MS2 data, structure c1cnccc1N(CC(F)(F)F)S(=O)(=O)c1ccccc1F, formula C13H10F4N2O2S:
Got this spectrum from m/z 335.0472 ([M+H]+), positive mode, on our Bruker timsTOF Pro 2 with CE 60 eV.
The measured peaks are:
Big peaks, > 30 % at m/z 107.0608 [C6H7N2+].
Mid-size peaks, 5–30 % at m/z 80.0497 [C5H6N+], 79.0420 [C5H5N+].
Small peaks, ≤ 5 % at m/z 95.0295 [C6H4F+].
Collision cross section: 162.8
